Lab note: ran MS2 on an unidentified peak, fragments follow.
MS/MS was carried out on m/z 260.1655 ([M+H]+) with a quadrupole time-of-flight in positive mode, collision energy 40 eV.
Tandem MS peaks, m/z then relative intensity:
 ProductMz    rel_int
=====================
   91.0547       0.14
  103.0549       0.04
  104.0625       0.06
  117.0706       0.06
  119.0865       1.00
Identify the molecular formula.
C16H21NO2
Deduced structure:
CCc1cccc(CN2C3CCC2C(C(=O)O)C3)c1
